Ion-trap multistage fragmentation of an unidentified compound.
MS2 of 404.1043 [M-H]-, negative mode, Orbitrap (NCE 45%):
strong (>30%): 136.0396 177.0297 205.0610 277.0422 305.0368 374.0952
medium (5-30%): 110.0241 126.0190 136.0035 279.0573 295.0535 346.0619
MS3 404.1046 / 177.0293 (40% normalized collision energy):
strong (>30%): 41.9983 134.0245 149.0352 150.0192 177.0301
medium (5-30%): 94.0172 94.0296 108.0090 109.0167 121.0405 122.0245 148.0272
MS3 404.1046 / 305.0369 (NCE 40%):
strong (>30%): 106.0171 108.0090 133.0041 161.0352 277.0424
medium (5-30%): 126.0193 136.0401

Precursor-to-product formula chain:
C19H16F2N3O5-, minus C11H11F2NO2 gives C8H5N2O3-
Formula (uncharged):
C19H17F2N3O5
Structural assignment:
CC1COC2Cn3cc(C(=O)NCc4ccc(F)cc4F)c(=O)c(O)c3C(=O)N12
Proposed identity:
Cabotegravir
